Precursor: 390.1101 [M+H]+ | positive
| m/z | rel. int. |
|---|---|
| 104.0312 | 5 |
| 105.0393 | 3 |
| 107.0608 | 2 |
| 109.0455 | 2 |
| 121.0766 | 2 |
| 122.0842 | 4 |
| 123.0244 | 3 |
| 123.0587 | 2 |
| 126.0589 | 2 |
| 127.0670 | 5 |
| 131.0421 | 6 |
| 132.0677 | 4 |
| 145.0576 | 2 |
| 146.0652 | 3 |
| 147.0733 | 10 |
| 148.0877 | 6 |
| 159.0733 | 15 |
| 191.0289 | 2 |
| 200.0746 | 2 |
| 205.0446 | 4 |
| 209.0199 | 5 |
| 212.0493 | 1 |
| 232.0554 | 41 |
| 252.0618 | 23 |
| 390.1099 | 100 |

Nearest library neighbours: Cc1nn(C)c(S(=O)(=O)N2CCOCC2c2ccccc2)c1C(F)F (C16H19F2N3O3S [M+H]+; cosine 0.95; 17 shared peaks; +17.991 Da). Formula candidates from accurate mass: C10H17F6N3O6 (+1.7 ppm), C16H18F3N3O3S (+1.9 ppm), C15H23ClF3NO3S (-2.8 ppm), C19H21ClN3O2P (-8.1 ppm); 151 CHNOPSFCl formulas within 10 ppm. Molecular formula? C16H18F3N3O3S. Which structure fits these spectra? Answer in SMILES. Cc1nn(C)c(S(=O)(=O)N2CCOCC2c2ccc(F)cc2)c1C(F)F. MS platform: Bruker timsTOF Pro 2. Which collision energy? 20/40/60 eV combined. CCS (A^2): 173.7.
